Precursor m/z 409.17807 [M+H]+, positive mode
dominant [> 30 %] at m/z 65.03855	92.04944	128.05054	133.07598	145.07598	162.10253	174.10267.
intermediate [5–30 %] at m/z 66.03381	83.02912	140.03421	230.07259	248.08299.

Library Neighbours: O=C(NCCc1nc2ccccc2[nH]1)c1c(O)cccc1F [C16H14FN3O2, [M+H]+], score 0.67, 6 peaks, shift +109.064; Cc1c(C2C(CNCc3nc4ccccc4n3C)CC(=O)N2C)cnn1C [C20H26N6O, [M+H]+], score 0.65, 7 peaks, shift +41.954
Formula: C21H21FN6O2
Fragments: 248.08299 C12H11FN3O2+; 230.07259 C12H9FN3O+; 174.10267 C10H12N3+; 162.10253 C9H12N3+; 145.07598 C9H9N2+; 133.07598 C8H9N2+; 92.04944 C6H6N+; 66.03381 C4H4N+
Smiles: c1cccc2nc(CCNCCc3nc(C(=O)NCc4ncccc4F)co3)[nH]c12
Instrument: Orbitrap ID-X, MSn scans merged into one pseudo-MS2
Collision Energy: stepped or merged NCE 20/30/40/60
